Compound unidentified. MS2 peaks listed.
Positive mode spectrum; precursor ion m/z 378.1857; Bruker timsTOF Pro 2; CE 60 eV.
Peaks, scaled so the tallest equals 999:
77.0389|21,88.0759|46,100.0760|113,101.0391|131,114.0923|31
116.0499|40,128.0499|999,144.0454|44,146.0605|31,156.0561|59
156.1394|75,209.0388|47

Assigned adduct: [M+H]+. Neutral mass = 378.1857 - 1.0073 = 377.1784 Da.
Formula: C19H27N3O3S, +2.9 ppm, RDBE 8 (one of 67 candidates at 10 ppm).
The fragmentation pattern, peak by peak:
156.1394 C9H18NO+, loss of C10H10N2O2S
128.0499 C9H6N+, loss of C10H22N2O3S
114.0923 C6H12NO+, loss of C13H16N2O2S
100.0760 C5H10NO+, loss of C14H18N2O2S; methylene-morpholinium
88.0759 C4H10NO+, loss of C15H18N2O2S
Substructure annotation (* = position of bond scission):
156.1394 *C(CC(C)C)N1CCOCC1
128.0499 *c1cccc2cnccc12
100.0760 *C(*)N1CCOCC1
88.0759 *N1CCOCC1
Best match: CC(C)CC(CNS(=O)(=O)c1cccc2cnccc12)N1CCOCC1 [C19H27N3O3S]
